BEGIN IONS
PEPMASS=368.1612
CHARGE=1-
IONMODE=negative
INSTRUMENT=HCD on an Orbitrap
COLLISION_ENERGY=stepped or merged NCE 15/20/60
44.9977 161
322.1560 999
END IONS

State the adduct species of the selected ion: [M+HCOO]-. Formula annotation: C19H21N3O2. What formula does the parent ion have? C20H22N3O4-. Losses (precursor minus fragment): CH2O2 (formic acid from the adduct) to 322.1560. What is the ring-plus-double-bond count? 11. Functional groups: amide; benzene ring; pyridine. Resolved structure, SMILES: Cc1ccnc(NC(=O)c2cccc(NC(=O)C3CCCC3)c2)c1.
